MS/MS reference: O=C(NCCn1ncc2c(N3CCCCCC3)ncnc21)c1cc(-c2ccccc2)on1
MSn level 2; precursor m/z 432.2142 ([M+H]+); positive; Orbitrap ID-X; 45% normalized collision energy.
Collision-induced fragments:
peak_mz               relative abundance    Ion
432.214               11                    C23H26N7O2+
287.162               33                    C14H19N6O+
244.156               7                     C13H18N5+
218.140               100                   C11H16N5+
215.081               11                    C12H11N2O2+
105.033               3
